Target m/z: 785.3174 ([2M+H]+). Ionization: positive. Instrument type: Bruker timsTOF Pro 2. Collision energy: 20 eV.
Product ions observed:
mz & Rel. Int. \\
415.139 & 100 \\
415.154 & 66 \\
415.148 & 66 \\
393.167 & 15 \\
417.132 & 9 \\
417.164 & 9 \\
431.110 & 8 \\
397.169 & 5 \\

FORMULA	C23H24N2O2S
